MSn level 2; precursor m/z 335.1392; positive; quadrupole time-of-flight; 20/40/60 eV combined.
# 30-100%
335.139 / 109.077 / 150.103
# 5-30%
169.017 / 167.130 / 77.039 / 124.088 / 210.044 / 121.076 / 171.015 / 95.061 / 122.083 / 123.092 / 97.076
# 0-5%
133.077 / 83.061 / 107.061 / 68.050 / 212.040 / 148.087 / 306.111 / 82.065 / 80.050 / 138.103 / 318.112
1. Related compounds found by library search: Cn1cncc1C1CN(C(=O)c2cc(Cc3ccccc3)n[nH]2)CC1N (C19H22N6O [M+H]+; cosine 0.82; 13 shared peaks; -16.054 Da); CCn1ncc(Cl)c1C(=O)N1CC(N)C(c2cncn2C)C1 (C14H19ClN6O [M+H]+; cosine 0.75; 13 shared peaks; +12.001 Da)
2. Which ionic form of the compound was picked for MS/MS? [M+H]+
3. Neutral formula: C15H19ClN6O
4. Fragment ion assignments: 210.044 C9H9ClN3O+, 169.017 C7H6ClN2O+, 167.130 C8H15N4+, 150.103 C8H12N3+, 124.088 C6H10N3+, 121.076 C7H9N2+, 109.077 C6H9N2+, 95.061 C5H7N2+
5. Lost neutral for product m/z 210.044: C6H11N3
6. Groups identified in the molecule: amide, primary amine, pyrrolidine, imidazole, pyrazole, aryl chloride
7. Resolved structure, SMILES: Cn1cncc1C1CN(C(=O)c2[nH]nc(C3CC3)c2Cl)CC1N
8. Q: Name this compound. rac-(3R,4S)-1-(4-chloro-3-cyclopropyl-1H-pyrazole-5-carbonyl)-4-(1-methyl-1H-imidazol-5-yl)pyrrolidin-3-amine
